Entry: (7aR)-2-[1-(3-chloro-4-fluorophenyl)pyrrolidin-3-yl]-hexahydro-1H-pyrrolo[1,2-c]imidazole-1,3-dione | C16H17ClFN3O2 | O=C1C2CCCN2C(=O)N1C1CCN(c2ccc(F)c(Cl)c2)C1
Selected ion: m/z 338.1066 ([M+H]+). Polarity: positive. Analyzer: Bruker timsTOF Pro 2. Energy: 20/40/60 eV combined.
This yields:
# + below 5%
135.0488 [C8H6FN+]; 148.0564 [C9H7FN+]; 162.0721 [C10H9FN+]; 163.0797 [C10H10FN+]
# ++ 5-30%
128.9907 [C6H3ClF+]; 156.0018 [C7H4ClFN+]; 158.0176 [C7H6ClFN+]; 196.0334 [C10H8ClFN+]; 198.0486 [C10H10ClFN+]; 241.0548 [C11H11ClFN2O+]
# +++ above 30% of base peak
338.1085 [C16H18ClFN3O2+]
Ion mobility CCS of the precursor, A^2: 177.0
